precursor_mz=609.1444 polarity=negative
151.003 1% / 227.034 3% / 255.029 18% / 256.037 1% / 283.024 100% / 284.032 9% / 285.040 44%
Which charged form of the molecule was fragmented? [M-H]-. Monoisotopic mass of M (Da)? 610.1534. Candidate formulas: C18H35ClF4N4O8S2 (-0.7 ppm), C24H28ClFN8O6S (-1.4 ppm), C15H27F5N6O14 (+1.9 ppm), C27H30O16 (-2.8 ppm); 512 CHNOPSFCl formulas within 5 ppm. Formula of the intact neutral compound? C27H30O16. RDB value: 13. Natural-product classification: Shikimates and Phenylpropanoids; Flavonoids. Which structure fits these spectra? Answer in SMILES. O=c1c(OC2OC(CO)C(O)C(O)C2O)c(-c2ccc(O)cc2)oc2cc(OC3OC(CO)C(O)C(O)C3O)cc(O)c12. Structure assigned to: Kaempferol 3,7-diglucoside. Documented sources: Vicia faba, Trigonella foenum-graecum, Wisteria floribunda and others. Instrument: Orbitrap ID-X. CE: 60% (normalized).
